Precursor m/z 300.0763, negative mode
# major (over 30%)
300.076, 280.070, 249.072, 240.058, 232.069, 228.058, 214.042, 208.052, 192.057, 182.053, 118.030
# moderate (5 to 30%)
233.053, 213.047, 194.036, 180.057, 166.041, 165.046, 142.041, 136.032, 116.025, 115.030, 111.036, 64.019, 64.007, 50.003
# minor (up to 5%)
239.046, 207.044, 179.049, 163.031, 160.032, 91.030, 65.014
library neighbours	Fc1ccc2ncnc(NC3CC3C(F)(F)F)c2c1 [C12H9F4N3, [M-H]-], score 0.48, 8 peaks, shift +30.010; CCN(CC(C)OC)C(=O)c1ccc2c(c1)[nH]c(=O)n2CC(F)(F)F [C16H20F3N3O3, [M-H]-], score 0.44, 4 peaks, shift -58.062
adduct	[M-H]-
neutral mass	301.0838
formula	C13H11F4N3O
neutral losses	FH (hydrogen fluoride) to 280.070
groups	aniline nitrogen; benzene ring; pyrimidine
smiles	Cc1nc(Nc2ccc(OC(F)F)cc2)cc(C(F)F)n1
instrument	Orbitrap ID-X, MSn scans merged into one pseudo-MS2
collision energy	NCE 20/40/45/60 merged
